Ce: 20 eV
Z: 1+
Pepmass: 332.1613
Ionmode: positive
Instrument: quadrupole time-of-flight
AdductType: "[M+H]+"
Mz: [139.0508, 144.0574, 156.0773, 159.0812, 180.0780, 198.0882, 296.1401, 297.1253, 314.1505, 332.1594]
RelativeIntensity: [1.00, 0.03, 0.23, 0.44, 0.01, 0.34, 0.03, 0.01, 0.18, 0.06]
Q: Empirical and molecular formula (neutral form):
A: C17H21N3O4
Q: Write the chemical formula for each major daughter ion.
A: 198.0882 C8H12N3O3+; 159.0812 C11H11O+; 139.0508 C6H7N2O2+
Q: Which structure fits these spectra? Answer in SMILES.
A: COc1cccc(C2CC(O)CN2C(=O)c2cc(OC)n(C)n2)c1
